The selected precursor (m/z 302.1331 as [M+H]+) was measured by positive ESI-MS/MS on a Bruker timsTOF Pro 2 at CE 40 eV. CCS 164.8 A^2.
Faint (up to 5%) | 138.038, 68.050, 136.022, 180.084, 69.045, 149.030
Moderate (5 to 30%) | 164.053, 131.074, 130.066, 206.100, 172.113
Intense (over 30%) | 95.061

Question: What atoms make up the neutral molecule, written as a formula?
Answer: C16H19N3OS
Question: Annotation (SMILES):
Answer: c1cccc2c1SC(C)CCN2C(=O)C(C)n1cccn1
